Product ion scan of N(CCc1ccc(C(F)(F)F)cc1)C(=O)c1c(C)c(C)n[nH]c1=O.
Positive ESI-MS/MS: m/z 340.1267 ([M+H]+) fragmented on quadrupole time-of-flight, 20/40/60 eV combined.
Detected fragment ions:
- 95.0495;112
- 133.0453;406 C9H6F+
- 150.0666;178 C7H8N3O+
- 151.0505;591 C7H7N2O2+
- 153.0515;999 C9H7F2+
- 173.0576;378 C9H8F3+
- 322.1168;61 C16H15F3N3O+
- 340.1269;135 C16H17F3N3O2+
